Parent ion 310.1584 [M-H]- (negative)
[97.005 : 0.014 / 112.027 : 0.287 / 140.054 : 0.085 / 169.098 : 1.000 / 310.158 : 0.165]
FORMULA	C15H25N3O2S
FRAGMENTS	169.098 C8H13N2O2-; 140.054 C7H10NS-; 112.027 C4H4N2O2-
SMILES	CNC(=O)C(CC(C)C)NC(=O)c1cnc(C(C)(C)C)s1
INSTRUMENT	Bruker timsTOF Pro 2
COLLISION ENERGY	20/40/60 eV combined
CCS	194.2
